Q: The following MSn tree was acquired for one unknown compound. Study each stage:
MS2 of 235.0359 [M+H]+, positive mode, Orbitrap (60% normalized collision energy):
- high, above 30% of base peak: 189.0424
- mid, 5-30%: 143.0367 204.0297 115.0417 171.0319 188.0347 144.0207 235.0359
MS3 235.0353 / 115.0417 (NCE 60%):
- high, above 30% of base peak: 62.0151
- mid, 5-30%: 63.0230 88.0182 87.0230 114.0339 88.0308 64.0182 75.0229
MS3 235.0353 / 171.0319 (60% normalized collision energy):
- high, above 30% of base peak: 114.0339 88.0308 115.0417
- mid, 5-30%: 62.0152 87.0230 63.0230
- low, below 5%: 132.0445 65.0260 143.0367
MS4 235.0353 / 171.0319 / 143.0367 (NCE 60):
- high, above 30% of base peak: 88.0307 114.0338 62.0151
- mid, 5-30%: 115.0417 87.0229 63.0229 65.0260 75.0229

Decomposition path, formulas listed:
C10H7N2O5+, minus C2H2NO5 gives C8H5N+
C10H7N2O5+, minus H2NO3 gives C10H5NO2+, minus CO gives C9H5NO+
{"formula": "C10H6N2O5", "smiles": "O=C(O)c1c[nH]c2c([N+](=O)[O-])cccc2c1=O"}
